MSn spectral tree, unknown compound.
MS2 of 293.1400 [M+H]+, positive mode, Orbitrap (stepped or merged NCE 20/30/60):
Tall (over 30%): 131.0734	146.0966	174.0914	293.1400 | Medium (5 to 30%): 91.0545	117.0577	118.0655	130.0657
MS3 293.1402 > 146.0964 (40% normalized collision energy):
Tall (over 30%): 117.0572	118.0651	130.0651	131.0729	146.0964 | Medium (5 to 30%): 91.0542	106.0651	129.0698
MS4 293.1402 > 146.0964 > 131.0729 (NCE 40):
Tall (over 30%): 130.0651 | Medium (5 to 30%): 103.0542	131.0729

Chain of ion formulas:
C17H17N4O+ -(C7H5N3O)-> C10H12N+ -(CH3)-> C9H9N+
{"formula": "C17H16N4O", "smiles": "CC1Cc2ccccc2N1C(=O)Cn1nnc2ccccc21"}
